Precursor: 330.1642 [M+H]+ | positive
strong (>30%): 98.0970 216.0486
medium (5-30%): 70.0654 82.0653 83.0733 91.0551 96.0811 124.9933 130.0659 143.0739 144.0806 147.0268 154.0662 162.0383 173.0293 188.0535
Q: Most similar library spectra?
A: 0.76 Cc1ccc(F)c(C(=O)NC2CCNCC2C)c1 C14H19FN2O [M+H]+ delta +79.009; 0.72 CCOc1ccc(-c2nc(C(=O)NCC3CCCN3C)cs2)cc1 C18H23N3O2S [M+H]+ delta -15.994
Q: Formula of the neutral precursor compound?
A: C18H23N3OS
Q: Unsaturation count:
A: 9
Q: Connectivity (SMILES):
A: C(Cc1ccccc1)c1nc(C(=O)NC2CCN(C)CC2)cs1
Q: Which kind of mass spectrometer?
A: Bruker timsTOF Pro 2
Q: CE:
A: 60 eV
Q: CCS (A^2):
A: 182.6
